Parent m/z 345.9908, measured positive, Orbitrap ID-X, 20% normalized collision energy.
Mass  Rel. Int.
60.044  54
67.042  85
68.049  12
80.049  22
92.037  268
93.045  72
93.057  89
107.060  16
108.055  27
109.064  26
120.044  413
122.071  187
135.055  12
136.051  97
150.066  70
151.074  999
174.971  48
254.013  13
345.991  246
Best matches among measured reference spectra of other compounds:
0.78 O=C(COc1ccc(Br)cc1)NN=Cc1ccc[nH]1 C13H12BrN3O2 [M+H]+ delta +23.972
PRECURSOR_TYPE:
[M+H]+
Which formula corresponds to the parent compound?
C13H10Cl3N3O2
Class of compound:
Benzenoids / Phenol ethers
SMILES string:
O=C(COc1c(Cl)cc(Cl)cc1Cl)NN=Cc1ccc[nH]1
